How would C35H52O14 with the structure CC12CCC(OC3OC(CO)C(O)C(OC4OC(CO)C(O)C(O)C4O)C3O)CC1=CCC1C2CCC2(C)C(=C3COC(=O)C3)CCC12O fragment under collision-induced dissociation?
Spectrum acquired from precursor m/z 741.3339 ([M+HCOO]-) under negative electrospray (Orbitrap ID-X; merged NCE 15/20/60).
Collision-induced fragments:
Ion m/z	59.0135	71.0135	85.0292	89.0241	101.0241	113.0241	179.0558	695.3268
norm. int.	100	77	32	30	44	28	34	27
